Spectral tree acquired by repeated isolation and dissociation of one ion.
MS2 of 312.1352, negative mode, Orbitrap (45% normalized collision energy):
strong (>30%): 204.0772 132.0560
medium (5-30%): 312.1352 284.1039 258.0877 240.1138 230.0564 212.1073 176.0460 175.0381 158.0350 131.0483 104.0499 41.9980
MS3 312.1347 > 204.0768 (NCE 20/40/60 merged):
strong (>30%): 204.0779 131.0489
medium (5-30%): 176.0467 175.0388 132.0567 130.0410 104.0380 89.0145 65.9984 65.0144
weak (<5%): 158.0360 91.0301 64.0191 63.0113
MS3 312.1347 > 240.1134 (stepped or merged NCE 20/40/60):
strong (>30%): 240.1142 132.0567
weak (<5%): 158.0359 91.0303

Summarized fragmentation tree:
C17H18N3O3- -(C7H8O)-> C10H10N3O2-
C17H18N3O3- -(C3H4O2)-> C14H14N3O-
ADDUCT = [M-H]-
FORMULA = C17H19N3O3
SMILES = n1cc(C(=O)OCC)c2cc(NC(=O)C3CC=CCC3)ccn12
